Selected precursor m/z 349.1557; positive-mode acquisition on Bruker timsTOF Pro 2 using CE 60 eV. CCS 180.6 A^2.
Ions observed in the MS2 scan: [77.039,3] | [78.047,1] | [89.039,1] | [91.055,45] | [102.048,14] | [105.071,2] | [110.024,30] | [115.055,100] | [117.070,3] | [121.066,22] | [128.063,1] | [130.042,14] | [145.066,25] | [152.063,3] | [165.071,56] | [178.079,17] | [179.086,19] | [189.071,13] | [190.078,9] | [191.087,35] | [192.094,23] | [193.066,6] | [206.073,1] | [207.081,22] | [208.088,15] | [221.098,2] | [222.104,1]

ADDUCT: [M+H]+
FORMULA: C21H20N2O3
GROUPS: amide; methoxy; benzene ring
SMILES: n1coc(C)c1C(=O)N1Cc2cc(OC)ccc2CC1c1ccccc1
